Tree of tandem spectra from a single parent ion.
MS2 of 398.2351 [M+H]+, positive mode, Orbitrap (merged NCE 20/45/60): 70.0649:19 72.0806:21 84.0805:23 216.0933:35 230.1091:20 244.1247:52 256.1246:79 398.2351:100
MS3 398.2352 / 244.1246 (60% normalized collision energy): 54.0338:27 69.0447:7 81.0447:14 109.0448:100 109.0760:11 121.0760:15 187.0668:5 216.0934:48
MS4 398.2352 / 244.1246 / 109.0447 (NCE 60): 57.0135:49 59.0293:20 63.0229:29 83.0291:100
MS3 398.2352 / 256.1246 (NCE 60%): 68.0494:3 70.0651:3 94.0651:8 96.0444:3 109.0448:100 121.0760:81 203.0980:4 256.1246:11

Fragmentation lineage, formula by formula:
C22H29FN5O+, minus C8H14N2O gives C14H15FN3+, minus C7H9N3 gives C7H6F+
C22H29FN5O+, minus C7H14N2O gives C15H15FN3+
1. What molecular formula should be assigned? C22H28FN5O
2. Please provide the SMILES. C(c1ccc(F)cc1)c1nccc(N2CCCN(CC(=O)N3CCCC3)CC2)n1
